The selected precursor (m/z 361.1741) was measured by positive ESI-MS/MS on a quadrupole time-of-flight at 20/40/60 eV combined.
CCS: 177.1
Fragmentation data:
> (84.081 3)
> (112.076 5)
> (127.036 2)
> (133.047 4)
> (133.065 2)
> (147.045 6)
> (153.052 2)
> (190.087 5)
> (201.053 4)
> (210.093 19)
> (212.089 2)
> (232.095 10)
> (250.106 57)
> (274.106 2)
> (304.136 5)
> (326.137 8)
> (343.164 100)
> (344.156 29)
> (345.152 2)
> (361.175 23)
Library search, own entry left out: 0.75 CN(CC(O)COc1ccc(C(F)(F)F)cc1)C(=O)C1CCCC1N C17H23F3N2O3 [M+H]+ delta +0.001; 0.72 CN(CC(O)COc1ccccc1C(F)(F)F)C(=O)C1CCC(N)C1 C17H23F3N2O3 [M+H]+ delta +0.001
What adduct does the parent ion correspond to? [M+H]+
Elemental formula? C17H23F3N2O3
Which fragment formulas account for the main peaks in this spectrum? 343.164 C17H22F3N2O2+; 326.137 C17H19F3NO2+; 250.106 C11H15F3NO2+; 232.095 C11H13F3NO+; 147.045 C9H7O2+
SMILES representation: CN(CC(O)COc1ccccc1C(F)(F)F)C(=O)C1CCCC1N
What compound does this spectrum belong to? 2-amino-N-{2-hydroxy-3-[2-(trifluoromethyl)phenoxy]propyl}-N-methylcyclopentane-1-carboxamide
